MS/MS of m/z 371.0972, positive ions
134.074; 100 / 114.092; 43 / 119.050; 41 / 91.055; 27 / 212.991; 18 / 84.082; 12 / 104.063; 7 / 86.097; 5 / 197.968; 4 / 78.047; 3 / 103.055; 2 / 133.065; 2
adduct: [M+H]+
formula: C16H23BrN2O3
precursor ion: C16H24BrN2O3+
fragments: 212.991 C9H10BrO+; 197.968 C8H7BrO+; 134.074 C9H10O+; 114.092 C6H12NO+; 104.063 C8H8+; 91.055 C7H7+; 86.097 C5H12N+; 84.082 C5H10N+
groups: amide, methoxy, tertiary amine, benzene ring, morpholine, aryl bromide
smiles: C(C)(NC(=O)C1COCCN1CC)c1ccc(OC)c(Br)c1
instrument: Bruker timsTOF Pro 2
collision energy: 60 eV
ccs: 182.2
